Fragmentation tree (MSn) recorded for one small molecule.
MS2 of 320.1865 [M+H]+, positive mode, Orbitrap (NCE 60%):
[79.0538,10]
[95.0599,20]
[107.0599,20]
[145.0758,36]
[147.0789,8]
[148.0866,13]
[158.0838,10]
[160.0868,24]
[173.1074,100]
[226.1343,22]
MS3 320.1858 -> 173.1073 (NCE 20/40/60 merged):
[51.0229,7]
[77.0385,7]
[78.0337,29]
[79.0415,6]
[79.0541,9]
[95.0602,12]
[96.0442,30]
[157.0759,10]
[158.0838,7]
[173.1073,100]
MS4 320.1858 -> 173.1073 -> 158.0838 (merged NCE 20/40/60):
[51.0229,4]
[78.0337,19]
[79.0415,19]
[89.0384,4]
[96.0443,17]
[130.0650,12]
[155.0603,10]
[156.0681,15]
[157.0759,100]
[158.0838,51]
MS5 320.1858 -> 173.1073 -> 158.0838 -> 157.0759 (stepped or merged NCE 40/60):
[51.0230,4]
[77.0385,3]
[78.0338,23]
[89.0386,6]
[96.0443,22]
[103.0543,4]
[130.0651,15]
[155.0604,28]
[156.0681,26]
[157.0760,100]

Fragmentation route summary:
C19H22N5+ -(C8H9N3)-> C11H13N2+ -(CH3)-> C10H10N2+ -(H)-> C10H9N2+
1. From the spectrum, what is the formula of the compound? C19H21N5
2. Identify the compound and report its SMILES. Cn1c(N2CCC3CN(c4ccccn4)CC32)nc2ccccc21
